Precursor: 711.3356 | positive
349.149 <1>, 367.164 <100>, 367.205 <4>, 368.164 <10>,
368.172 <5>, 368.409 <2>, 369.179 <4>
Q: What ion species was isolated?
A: [2M+Na]+
Q: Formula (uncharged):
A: C19H24N2O4
Q: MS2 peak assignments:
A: 367.164 C19H24N2NaO4+
Q: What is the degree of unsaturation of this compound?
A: 9
Q: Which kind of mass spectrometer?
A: Bruker timsTOF Pro 2
Q: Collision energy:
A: 60 eV
Q: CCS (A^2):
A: 264.4
